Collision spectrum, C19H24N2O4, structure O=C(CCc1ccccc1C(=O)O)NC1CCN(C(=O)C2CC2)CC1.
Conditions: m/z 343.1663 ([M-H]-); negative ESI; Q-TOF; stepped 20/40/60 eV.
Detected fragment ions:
84.045 6 C4H6NO-
103.055 3 C8H7-
131.050 7 C9H7O-
137.071 2 C7H9N2O-
147.081 3
148.077 8 C9H10NO-
174.092 3 C11H12NO-
202.124 10 C13H16NO-
231.150 4 C14H19N2O-
299.177 94 C18H23N2O2-
343.167 100 C19H23N2O4-
CCS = 186.9
